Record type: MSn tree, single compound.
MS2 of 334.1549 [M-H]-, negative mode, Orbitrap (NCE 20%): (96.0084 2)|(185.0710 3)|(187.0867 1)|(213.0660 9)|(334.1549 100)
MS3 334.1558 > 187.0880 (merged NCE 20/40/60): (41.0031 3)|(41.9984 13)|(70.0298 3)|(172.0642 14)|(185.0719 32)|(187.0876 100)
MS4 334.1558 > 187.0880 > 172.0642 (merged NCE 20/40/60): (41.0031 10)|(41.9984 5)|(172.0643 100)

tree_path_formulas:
C20H20N3O2- -(C9H9NO)-> C11H11N2O- -(CH3)-> C10H8N2O-
1. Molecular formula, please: C20H21N3O2
2. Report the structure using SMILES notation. Cc1ccc(-c2cc(=O)n(CC(=O)Nc3ccc(C)c(C)c3)[nH]2)cc1
3. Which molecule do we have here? N-(3,4-DIMETHYLPHENYL)-2-[3-(4-METHYLPHENYL)-5-OXO-2,5-DIHYDRO-1H-PYRAZOL-1-YL]ACETAMIDE
